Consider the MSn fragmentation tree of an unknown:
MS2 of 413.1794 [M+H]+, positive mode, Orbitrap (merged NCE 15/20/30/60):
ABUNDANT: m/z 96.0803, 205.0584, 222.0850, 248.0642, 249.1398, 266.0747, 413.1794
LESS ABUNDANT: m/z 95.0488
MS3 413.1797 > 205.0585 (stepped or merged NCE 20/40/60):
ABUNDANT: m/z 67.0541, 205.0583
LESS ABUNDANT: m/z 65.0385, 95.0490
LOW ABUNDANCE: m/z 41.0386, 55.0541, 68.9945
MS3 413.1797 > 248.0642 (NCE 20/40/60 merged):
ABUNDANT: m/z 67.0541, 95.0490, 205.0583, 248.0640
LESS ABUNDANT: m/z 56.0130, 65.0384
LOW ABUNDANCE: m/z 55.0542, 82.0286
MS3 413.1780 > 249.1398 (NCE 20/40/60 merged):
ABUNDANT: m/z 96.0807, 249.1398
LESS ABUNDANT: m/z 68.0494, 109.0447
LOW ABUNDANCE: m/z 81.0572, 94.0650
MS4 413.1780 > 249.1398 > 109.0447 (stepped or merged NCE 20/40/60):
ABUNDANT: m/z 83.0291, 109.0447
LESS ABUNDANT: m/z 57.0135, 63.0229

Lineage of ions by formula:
C19H24F3N4O3+ -(C11H16N2O2)-> C8H8F3N2O+
C19H24F3N4O3+ -(C10H15NO)-> C9H9F3N3O2+
Chemical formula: C19H23F3N4O3. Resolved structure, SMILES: CCCCOc1ccc(NC(=O)N2CCC(c3nnc(C(F)(F)F)o3)CC2)cc1.
